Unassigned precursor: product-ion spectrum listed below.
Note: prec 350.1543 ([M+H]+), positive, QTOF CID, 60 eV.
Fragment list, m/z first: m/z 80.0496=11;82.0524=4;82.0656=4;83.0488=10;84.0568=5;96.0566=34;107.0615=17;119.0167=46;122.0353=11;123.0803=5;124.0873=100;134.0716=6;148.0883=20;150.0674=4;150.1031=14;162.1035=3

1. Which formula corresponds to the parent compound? C17H23N3O3S
2. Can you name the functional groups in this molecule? amide; pyrazole
3. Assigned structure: O=C(CC1C=CCC1)Nc1cc(C2CC2)nn1C1CCS(=O)(=O)C1
4. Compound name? 2-(cyclopent-2-en-1-yl)-N-[3-cyclopropyl-1-(1,1-dioxo-1lambda6-thiolan-3-yl)-1H-pyrazol-5-yl]acetamide
